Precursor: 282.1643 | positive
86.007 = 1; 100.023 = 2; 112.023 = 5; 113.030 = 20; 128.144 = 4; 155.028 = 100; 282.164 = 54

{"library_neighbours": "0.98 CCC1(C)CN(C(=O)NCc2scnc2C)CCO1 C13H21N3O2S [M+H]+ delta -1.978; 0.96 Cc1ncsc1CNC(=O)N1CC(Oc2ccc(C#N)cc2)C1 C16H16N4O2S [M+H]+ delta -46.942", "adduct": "[M+H]+", "candidate_formulas": "C14H23N3OS (+3.0 ppm), C13H28ClNOS (-3.5 ppm), C11H21F2N3O3 (+6.8 ppm), C7H20FN9S (+8.5 ppm); 15 CHNOPSFCl formulas within 10 ppm", "formula": "C14H23N3OS", "name": "3-cyclopropyl-1-[(2-methyl-1,3-thiazol-5-yl)methyl]-3-(3-methylbutan-2-yl)urea", "smiles": "Cc1ncc(CNC(=O)N(C2CC2)C(C)C(C)C)s1", "instrument": "Bruker timsTOF Pro 2", "collision_energy": "20/40/60 eV combined", "ccs": "171.7"}
